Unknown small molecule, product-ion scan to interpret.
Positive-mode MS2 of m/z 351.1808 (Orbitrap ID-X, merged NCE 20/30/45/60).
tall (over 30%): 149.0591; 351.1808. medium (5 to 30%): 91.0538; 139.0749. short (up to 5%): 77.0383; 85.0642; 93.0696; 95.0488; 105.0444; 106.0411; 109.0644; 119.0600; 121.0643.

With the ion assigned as [M+H]+, the free molecule has mass 351.1808 - 1.0073 = 350.1735.
25 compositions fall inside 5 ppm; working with C20H22N4O2 (-2.1 ppm; RDBE 12).
Sub-formulas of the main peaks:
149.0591 C9H9O2+, loss of C11H14N4
109.0644 C7H9O+, loss of C13H14N4O
91.0538 C7H7+, loss of C13H16N4O2
Identity: 1-(3-METHOXY-4-METHYLBENZOYL)-3-{3-METHYL-3H-IMIDAZO[4,5-B]PYRIDIN-2-YL}PYRROLIDINE, C20H22N4O2, structure c1cnc2c(c1)nc(C1CCN(C(=O)c3ccc(C)c(OC)c3)C1)n2C.
